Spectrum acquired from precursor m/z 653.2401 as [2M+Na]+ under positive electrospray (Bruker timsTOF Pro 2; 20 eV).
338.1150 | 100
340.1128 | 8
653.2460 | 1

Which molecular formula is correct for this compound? C13H21N3O4S
